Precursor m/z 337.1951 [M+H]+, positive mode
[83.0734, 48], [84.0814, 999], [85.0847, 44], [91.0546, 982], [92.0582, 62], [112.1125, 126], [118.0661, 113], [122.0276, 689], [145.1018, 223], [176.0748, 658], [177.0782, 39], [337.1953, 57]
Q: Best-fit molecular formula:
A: C18H28N2O2S
Q: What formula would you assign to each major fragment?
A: 176.0748 C7H14NO2S+; 145.1018 C11H13+; 122.0276 C3H8NO2S+; 112.1125 C7H14N+; 91.0546 C7H7+; 84.0814 C5H10N+; 83.0734 C5H9N+
Q: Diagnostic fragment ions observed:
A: 91.0546 = benzyl/tropylium; 84.0814 = tetrahydropyridinium (piperidine type)
Q: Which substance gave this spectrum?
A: 1-(ethanesulfonyl)-N-(3-phenylcyclopentyl)piperidin-4-amine
Q: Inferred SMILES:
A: CCS(=O)(=O)N1CCC(NC2CCC(c3ccccc3)C2)CC1
Q: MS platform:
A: Bruker timsTOF Pro 2
Q: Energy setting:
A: 40 eV
Q: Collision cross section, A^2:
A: 182.4
